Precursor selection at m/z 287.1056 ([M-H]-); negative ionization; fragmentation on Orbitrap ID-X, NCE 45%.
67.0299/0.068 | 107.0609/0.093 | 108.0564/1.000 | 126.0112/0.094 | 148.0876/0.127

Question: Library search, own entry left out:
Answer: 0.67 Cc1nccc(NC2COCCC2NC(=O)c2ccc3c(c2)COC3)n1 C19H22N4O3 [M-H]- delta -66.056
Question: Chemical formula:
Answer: C15H17ClN4
Question: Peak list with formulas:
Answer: 148.0876 C8H10N3-, 126.0112 C6H5ClN-, 108.0564 C5H6N3-, 107.0609 C6H7N2-
Question: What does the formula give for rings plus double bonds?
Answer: 9
Question: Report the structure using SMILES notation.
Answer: Cc1nccc(NC2CCN(c3ccc(Cl)cc3)C2)n1
